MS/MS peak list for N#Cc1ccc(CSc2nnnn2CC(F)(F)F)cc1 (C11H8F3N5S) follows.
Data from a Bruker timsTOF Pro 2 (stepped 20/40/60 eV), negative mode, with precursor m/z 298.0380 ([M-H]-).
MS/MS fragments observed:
big peaks (> 30 %): [123.017, 141.046, 230.019, 172.010, 202.014, 258.026, 210.012, 182.007, 81.976, 126.035]
mid-size peaks (5–30 %): [68.996, 166.041]
CCS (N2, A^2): 154.8
